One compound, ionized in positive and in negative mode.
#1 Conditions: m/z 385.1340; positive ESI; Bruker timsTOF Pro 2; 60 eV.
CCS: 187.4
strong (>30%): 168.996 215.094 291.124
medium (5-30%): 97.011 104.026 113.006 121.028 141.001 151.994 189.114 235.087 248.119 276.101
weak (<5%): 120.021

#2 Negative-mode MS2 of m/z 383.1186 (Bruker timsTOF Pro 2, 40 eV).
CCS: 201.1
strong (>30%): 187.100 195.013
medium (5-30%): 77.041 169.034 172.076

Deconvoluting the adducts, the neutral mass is 384.1267 from 385.1340 as [M+H]+, 384.1259 from 383.1186 as [M-H]-.
So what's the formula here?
C19H20N4O3S
Give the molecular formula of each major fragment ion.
from the [M+H]+ precursor, 291.124 C17H15N4O+, 215.094 C11H11N4O+, 189.114 C10H13N4+, 168.996 C7H5O3S+, 97.011 C5H5S+
What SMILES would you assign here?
CCS(=O)(=O)c1ccccc1C(=O)Nc1cccc(-c2nnc(C)n2C)c1
